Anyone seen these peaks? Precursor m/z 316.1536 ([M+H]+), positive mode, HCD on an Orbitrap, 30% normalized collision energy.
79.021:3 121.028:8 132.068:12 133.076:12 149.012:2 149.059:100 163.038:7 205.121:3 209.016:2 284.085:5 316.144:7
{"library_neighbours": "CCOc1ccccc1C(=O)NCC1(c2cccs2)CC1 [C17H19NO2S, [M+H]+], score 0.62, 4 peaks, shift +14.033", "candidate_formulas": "C10H25N3O6S (-0.3 ppm), C16H23F2NOS (-1.6 ppm), C18H21NO4 (-2.3 ppm), C11H18FN7O3 (+2.6 ppm); 17 CHNOPSFCl formulas within 5 ppm", "formula": "C18H21NO4", "smiles": "CCOc1ccc(C(=O)NCC(O)(c2ccco2)C2CC2)cc1"}
